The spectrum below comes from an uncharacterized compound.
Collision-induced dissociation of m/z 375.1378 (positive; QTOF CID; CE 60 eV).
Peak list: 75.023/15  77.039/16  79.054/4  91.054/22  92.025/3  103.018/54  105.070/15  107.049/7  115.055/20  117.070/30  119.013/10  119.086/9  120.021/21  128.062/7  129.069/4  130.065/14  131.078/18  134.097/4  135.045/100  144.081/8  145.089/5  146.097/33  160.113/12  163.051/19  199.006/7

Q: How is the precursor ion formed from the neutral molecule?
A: [M+H]+
Q: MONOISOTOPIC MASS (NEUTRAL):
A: 374.1300
Q: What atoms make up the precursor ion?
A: C19H23N2O4S+
Q: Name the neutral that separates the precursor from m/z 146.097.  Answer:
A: C9H11NO4S
Q: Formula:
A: C19H22N2O4S
Q: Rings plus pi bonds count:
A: 10
Q: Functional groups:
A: ester, methoxy, tertiary amine, sulfonamide, benzene ring
Q: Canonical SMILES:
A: COC(=O)c1ccc(S(=O)(=O)NCCN2CCc3ccccc3C2)cc1
